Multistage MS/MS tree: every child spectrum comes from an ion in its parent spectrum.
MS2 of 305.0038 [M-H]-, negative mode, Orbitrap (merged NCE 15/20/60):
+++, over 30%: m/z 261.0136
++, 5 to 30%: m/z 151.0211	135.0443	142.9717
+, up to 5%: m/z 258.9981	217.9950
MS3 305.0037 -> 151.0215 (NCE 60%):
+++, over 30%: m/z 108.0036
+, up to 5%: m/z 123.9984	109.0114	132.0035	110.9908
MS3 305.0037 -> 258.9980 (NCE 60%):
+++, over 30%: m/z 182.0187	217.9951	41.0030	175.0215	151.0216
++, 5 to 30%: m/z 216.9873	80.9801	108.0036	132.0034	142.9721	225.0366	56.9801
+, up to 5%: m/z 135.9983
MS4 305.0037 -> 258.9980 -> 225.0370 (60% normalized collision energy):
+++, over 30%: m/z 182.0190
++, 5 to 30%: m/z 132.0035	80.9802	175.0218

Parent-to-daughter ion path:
C15H10ClO3S- -(C7H3ClO2)-> C8H7OS-
C15H10ClO3S- -(CH2O2)-> C14H8ClOS-
Formula	C15H11ClO3S
Smiles	CC(=O)c1ccc(Sc2ccc(Cl)cc2C(=O)O)cc1
